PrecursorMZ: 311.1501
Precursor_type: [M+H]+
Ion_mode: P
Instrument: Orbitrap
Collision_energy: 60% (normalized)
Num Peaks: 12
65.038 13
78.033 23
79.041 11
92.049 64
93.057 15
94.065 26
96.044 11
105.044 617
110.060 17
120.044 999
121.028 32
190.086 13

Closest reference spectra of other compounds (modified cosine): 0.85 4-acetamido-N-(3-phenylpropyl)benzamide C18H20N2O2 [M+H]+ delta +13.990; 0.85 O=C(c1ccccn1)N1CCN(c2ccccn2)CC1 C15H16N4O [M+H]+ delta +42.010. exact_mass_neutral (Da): 310.1430. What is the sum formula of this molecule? C17H18N4O2. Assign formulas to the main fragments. 120.044 C7H6NO+, 105.044 C6H5N2+, 92.049 C6H6N+. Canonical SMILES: c1(C=NNC(=O)c2ccc(NC(=O)CCC)cc2)cccnc1.
